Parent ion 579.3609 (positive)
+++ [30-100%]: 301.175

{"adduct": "[2M+Na]+", "formula": "C13H22N6O", "precursor_ion": "C26H44N12NaO2+", "instrument": "Bruker timsTOF Pro 2", "collision_energy": "20 eV", "ccs": "235.5"}
